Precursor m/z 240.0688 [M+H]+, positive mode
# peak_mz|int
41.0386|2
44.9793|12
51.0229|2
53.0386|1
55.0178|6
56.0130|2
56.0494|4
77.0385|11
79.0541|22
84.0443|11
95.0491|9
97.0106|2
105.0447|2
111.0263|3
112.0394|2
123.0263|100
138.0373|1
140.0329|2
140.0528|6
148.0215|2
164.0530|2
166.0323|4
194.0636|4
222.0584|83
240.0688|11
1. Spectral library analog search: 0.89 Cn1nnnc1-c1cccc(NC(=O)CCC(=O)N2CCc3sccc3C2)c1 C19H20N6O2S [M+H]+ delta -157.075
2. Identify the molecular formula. C11H13NO3S
3. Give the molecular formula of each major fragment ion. 222.0584 C11H12NO2S+; 140.0528 C7H10NS+; 123.0263 C7H7S+; 95.0491 C6H7O+; 84.0443 C4H6NO+
4. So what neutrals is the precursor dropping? H2O (water) to 222.0584
5. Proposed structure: O=C(O)CCC(=O)N1CCc2sccc2C1
6. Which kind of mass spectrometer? Orbitrap ID-X, MSn scans merged into one pseudo-MS2
7. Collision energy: NCE 15/20/40/60 merged
